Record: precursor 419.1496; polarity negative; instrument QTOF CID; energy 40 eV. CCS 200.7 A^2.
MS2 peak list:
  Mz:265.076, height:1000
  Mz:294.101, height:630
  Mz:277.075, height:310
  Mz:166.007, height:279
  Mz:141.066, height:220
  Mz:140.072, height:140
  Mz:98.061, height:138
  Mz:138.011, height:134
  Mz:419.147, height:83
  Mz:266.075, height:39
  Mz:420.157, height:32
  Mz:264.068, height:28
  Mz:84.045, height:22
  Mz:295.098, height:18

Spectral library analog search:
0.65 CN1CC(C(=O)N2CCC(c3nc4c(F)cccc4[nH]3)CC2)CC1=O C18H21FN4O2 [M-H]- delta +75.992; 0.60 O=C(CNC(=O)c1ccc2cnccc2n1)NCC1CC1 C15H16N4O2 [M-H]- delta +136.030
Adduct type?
[M-H]-
Give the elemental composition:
C20H25ClN4O4
Main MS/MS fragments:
294.101 C14H17ClN3O2-, 277.075 C14H14ClN2O2-, 166.007 C8H5ClNO-, 141.066 C6H9N2O2-, 140.072 C7H10NO2-, 138.011 C7H5ClN-, 98.061 C5H8NO-
From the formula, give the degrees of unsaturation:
10
Substructure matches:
amide, lactam, benzene ring, aryl chloride
Predicted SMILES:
O=C(CN1CCCC1=O)NCC(NC(=O)CN1CCCC1=O)c1ccc(Cl)cc1
